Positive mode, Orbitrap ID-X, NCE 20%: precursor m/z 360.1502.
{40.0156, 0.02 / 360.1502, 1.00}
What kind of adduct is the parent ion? [M+H]+
Formula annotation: C22H18FN3O
Precursor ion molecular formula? C22H19FN3O+
Double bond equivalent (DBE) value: 15
What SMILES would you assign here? O=C(CCc1ccccc1)Nc1c(-c2ccc(F)cc2)nc2ccccn12
Proper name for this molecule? N-[2-(4-fluorophenyl)imidazo[1,2-a]pyridin-3-yl]-3-phenylpropanamide
